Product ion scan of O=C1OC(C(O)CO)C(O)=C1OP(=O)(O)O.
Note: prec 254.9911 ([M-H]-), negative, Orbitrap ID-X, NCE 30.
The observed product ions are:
strong (>30%): 78.9586
medium (5-30%): 96.9691 157.0139 192.9901 236.9797 254.9904
weak (<5%): 62.9637 127.0033 136.9639 139.0033 148.9643 175.0242 176.9591
